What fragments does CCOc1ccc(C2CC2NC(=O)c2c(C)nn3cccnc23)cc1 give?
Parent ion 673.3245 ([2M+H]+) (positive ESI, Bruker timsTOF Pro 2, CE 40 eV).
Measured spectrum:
mz	Intensity (%)
133.0649	5
135.0798	10
160.0515	100
161.0968	31
337.1670	16
CCS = 249.9
